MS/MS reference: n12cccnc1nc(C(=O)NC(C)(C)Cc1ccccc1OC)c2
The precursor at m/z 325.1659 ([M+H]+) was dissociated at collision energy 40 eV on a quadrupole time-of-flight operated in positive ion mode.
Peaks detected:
91.0543 196 C7H7+
93.0701 45 C7H9+
118.0403 25 C6H4N3+
121.0651 466 C8H9O+
135.0810 42
146.0354 999 C7H4N3O+
163.0620 199 C7H7N4O+
